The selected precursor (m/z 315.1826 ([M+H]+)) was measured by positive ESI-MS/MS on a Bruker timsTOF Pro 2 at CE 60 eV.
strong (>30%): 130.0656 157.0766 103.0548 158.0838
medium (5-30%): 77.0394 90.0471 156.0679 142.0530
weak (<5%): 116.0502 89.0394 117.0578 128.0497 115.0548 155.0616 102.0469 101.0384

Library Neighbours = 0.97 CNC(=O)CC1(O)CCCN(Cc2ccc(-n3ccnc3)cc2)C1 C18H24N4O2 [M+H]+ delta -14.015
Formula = C17H22N4O2
Precursor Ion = C17H23N4O2+
Smiles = NC(=O)CC1(O)CCCN(Cc2ccc(-n3ccnc3)cc2)C1
Name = 2-(3-hydroxy-1-{[4-(1H-imidazol-1-yl)phenyl]methyl}piperidin-3-yl)acetamide
